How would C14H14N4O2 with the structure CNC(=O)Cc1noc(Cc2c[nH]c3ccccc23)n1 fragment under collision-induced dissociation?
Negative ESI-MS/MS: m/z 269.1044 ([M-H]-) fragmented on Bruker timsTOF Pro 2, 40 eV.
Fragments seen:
95.0250 36 C4H3N2O-
97.0408 64 C4H5N2O-
116.0501 91 C8H6N-
128.0494 15 C9H6N-
141.0447 15
142.0655 100
143.0608 69
169.0759 22
CCS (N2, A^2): 159.4
